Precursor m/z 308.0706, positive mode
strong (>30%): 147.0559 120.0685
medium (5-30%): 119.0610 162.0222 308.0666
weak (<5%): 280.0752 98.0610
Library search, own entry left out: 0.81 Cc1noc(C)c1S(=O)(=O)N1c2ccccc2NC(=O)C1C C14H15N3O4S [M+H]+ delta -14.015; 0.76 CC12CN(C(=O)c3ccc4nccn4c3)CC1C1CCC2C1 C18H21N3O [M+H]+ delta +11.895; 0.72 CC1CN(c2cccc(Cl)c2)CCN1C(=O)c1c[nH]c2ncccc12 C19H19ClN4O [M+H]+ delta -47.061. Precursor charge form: [M+H]+. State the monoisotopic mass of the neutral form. 307.0627. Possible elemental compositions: C13H19ClFNS2 (+0.6 ppm), C13H13N3O4S (+2.1 ppm), C11H16ClFN3O2P (-6.3 ppm), C7H18ClN3O6S (+9.2 ppm); 61 CHNOPSFCl formulas within 10 ppm. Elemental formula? C13H13N3O4S. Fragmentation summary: 147.0559 C8H7N2O+, 120.0685 C7H8N2+, 119.0610 C7H7N2+. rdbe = 9. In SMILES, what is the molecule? Cc1noc(C)c1S(=O)(=O)N1CC(=O)Nc2ccccc21. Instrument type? Bruker timsTOF Pro 2. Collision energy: 20 eV. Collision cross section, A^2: 158.0.
